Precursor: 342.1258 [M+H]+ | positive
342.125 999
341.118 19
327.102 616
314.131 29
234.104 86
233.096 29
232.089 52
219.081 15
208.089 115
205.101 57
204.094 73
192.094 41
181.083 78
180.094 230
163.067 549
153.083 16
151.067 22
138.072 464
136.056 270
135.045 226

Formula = C18H16FN3O3
Fragments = 327.102 C17H14FN3O3+, 234.104 C12H13FN3O+, 208.089 C10H11FN3O+, 204.094 C11H11FN3+, 180.094 C9H11FN3+, 138.072 C8H9FN+, 136.056 C8H7FN+, 135.045 C8H7O2+
Neutral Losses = CH3 (a methyl radical) to 327.102
Smiles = Fc1ccc(NCc2noc(C3COc4ccccc4O3)n2)cc1C
Name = N-{[5-(2,3-dihydro-1,4-benzodioxin-2-yl)-1,2,4-oxadiazol-3-yl]methyl}-4-fluoro-3-methylaniline
Instrument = Bruker timsTOF Pro 2
Collision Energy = 20 eV
Ccs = 181.6
